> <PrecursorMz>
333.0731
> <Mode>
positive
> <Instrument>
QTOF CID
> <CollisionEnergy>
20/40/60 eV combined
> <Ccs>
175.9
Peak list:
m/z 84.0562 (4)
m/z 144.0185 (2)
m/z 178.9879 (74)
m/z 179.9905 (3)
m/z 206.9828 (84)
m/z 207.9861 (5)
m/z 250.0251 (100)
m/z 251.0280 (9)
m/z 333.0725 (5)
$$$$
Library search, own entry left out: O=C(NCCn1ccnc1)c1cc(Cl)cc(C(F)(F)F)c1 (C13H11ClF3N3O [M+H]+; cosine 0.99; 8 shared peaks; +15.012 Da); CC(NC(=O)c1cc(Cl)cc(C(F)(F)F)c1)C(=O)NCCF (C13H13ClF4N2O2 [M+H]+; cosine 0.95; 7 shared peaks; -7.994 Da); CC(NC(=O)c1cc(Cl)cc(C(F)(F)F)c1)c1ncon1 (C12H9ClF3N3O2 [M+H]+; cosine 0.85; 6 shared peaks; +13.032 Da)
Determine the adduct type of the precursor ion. [M+H]+
Which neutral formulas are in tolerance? C24H12S (-0.4 ppm), C13H12ClF3N4O (+2.0 ppm), C12H22ClFO3S2 (-7.4 ppm), C14H15F3N2S2 (+8.9 ppm); 93 CHNOPSFCl formulas within 10 ppm
Based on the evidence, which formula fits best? C13H12ClF3N4O
SMILES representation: Cc1nncn1CCNC(=O)c1cc(Cl)cc(C(F)(F)F)c1
